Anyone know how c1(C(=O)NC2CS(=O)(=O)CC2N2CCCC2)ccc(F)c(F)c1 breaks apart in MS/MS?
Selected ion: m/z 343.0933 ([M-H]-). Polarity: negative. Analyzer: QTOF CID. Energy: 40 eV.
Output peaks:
{63.9633 = 0.07 [O2S-], 78.9863 = 0.05 [CH3O2S-], 93.0159 = 0.09, 113.0212 = 0.98 [C6H3F2-], 155.0319 = 0.14 [C8H5F2O-], 156.0266 = 0.14 [C7H4F2NO-], 160.0435 = 0.06 [C6H10NO2S-], 167.0183 = 0.21, 182.0425 = 1.00 [C9H6F2NO-], 183.0505 = 0.03, 198.0353 = 0.03, 208.0574 = 0.10 [C11H8F2NO-], 224.0530 = 0.08, 279.1308 = 0.04 [C15H17F2N2O-]}
Collision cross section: 176.0
